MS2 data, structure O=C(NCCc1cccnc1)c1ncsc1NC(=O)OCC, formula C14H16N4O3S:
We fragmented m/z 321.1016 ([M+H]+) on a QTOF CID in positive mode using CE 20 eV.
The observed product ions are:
106.0656, 80 = C7H8N+
123.0921, 57 = C7H11N2+
152.9758, 34 = C5HN2O2S+
170.9864, 38 = C5H3N2O3S+
199.0178, 38 = C7H7N2O3S+
275.0604, 999 = C12H11N4O2S+
321.1019, 196 = C14H17N4O3S+
CCS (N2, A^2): 169.4
